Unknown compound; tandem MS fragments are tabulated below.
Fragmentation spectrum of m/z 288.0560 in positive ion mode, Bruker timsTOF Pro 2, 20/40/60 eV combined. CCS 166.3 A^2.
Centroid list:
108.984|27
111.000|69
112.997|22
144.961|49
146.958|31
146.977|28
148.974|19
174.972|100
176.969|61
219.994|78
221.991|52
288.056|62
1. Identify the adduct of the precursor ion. [M+H]+
2. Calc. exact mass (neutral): 287.0480
3. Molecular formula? C13H15Cl2NO2
4. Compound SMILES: O=C(COc1cc(Cl)ccc1Cl)NC1CCCC1
